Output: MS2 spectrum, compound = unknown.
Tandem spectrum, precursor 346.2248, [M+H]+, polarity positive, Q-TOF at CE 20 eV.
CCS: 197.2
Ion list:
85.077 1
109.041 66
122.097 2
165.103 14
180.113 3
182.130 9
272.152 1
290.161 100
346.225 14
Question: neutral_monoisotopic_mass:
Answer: 345.2165
Question: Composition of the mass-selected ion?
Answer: C18H28N5O2+
Question: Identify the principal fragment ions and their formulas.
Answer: 290.161 C14H20N5O2+; 165.103 C9H13N2O+; 109.041 C5H5N2O+
Question: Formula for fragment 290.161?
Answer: C14H20N5O2+
Question: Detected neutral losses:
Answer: C4H8 (butene) to 290.161
Question: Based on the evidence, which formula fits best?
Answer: C18H27N5O2
Question: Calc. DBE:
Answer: 8
Question: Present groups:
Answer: amide; pyrazole
Question: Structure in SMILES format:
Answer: Cc1nn(C(C)(C)C)cc1C(=O)NC(c1nc(C2CC2)no1)C(C)C
